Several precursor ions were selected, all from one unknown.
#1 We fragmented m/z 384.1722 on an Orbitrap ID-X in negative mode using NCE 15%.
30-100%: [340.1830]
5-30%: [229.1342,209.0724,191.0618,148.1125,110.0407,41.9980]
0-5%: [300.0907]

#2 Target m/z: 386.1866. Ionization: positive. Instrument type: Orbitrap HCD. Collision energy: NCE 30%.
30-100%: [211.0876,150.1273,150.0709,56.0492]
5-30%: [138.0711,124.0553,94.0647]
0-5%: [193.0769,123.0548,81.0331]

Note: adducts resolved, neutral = 385.1795 from 384.1722 as [M-H]-; 385.1793 from 386.1866 as [M+H]+.
Formula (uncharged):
C21H24FN3O3
Annotate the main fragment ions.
from the [M+H]+ precursor, 211.0876 C10H12FN2O2+; 150.1273 C10H16N+; 150.0709 C9H9FN+; 94.0647 C6H8N+; 56.0492 C3H6N+
Write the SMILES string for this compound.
CC(C)(C)c1ccc(NC(=O)NCC2CN(c3ccc(F)cc3)C(=O)O2)cc1
